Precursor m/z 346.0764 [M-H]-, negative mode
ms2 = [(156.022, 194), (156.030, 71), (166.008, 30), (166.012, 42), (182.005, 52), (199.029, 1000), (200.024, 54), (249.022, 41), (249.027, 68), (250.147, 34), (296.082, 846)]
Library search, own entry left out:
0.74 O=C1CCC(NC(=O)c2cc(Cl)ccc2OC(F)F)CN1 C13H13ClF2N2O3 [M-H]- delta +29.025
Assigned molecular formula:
C14H16ClF2N3O3
Assigned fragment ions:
296.082 C13H15ClN3O3-
Candidate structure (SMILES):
CN1CC(NC(=O)NCc2cc(Cl)ccc2OC(F)F)CC1=O
Instrument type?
Bruker timsTOF Pro 2
Which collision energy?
20 eV
CCS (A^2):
175.5
